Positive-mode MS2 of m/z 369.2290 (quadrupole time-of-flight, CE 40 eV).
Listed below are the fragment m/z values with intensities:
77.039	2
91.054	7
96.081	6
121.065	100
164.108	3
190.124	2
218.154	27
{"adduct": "[M+H]+", "precursor_ion": "C21H29N4O2+", "fragments": "218.154 C14H20NO+, 164.108 C10H14NO+, 121.065 C8H9O+, 96.081 C6H10N+, 91.054 C7H7+", "diagnostic_ions": "91.054 = benzyl/tropylium; 77.039 = phenyl", "formula": "C21H28N4O2", "groups": "amide; methoxy; tertiary amine; benzene ring; pyrimidine", "smiles": "COc1cccc(CN2CCCC(N(Cc3cncnc3)C(C)=O)CC2)c1"}
